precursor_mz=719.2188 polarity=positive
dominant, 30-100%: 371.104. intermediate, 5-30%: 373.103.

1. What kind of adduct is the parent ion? [2M+Na]+
2. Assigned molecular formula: C17H20N2O4S
3. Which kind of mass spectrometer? Bruker timsTOF Pro 2
4. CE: 20/40/60 eV combined
5. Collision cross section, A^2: 254.5
